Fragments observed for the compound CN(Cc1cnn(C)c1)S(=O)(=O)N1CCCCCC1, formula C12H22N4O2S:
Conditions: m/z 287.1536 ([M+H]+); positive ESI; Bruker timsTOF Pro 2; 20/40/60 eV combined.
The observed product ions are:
strong (>30%): 95.061 [C5H7N2+] 124.087 [C6H10N3+] 205.101 [C8H17N2O2S+] 287.154 [C12H23N4O2S+]
medium (5-30%): 83.061 [C4H7N2+] 98.097 [C6H12N+] 110.072 [C5H8N3+] 162.059 [C6H12NO2S+]
weak (<5%): 68.050 [C4H6N+] 70.066 [C4H8N+] 96.081 [C6H10N+] 97.076 [C5H9N2+] 108.012 [C2H6NO2S+]
Ion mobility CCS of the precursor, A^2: 169.7
